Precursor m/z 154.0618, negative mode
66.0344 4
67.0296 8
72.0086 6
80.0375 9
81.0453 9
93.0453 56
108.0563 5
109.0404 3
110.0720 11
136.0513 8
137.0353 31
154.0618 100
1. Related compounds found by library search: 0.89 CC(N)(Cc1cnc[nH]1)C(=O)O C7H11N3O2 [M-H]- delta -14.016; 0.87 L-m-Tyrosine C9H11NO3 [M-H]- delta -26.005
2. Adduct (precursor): [M-H]-
3. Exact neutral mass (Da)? 155.0695
4. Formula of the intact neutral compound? C6H9N3O2
5. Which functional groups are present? carboxylic acid; primary amine; imidazole
6. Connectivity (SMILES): NC(Cc1cnc[nH]1)C(=O)O
7. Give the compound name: L-histidine
8. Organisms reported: Caenorhabditis elegans, Phaseolus vulgaris, among others
9. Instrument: Orbitrap ID-X
10. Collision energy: NCE 20/30/60 merged
